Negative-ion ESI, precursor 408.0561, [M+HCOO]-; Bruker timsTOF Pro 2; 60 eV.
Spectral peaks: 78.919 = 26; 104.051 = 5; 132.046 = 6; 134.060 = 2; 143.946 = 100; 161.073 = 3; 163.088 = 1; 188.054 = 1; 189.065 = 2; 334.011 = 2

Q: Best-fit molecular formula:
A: C16H18BrN3O2
Q: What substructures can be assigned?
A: amide, benzene ring, aryl bromide
Q: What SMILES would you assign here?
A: CCn1cc(Br)cc1C(=O)NCc1cccc(C(=O)NC)c1
Q: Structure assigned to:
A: 4-bromo-1-ethyl-N-{[3-(methylcarbamoyl)phenyl]methyl}-1H-pyrrole-2-carboxamide
